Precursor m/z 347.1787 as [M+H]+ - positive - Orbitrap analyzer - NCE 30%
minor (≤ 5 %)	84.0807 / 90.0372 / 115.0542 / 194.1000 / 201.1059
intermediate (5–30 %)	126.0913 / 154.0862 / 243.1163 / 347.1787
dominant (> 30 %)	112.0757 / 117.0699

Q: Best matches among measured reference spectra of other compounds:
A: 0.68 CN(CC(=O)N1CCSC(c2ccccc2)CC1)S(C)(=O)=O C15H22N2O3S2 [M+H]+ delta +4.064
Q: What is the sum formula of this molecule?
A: C19H26N2O2S
Q: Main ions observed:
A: 243.1163 C11H19N2O2S+; 154.0862 C8H12NO2+; 126.0913 C7H12NO+; 117.0699 C9H9+; 112.0757 C6H10NO+
Q: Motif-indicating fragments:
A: 84.0807 = tetrahydropyridinium (piperidine type)
Q: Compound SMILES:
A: CC(=O)N1CCC(C(=O)N2CCSC(c3ccccc3)CC2)CC1
